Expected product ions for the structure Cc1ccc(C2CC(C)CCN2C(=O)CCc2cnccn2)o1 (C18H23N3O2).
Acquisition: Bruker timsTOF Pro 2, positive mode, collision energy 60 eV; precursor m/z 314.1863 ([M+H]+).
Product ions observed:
> 30 %: 107.0611 [C6H7N2+]
5–30 %: 79.0299 [C4H3N2+], 135.0556 [C7H7N2O+], 80.0502 [C5H6N+]
≤ 5 %: 106.0535 [C6H6N2+]
